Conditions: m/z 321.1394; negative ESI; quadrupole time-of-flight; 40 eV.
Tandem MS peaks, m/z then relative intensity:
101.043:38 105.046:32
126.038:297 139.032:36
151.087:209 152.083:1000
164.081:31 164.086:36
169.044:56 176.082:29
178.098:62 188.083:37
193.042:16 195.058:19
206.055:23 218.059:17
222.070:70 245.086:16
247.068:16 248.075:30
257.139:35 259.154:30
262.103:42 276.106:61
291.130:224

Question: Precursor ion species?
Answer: [M-H]-
Question: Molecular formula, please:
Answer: C15H22N4O2S
Question: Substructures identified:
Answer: alcohol, methoxy, aniline nitrogen, thiazole, pyrimidine
Question: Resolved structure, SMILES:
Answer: COCc1nc(C)cc(NC(CO)c2csc(C(C)C)n2)n1
Question: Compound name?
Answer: 2-{[2-(methoxymethyl)-6-methylpyrimidin-4-yl]amino}-2-[2-(propan-2-yl)-1,3-thiazol-4-yl]ethan-1-ol
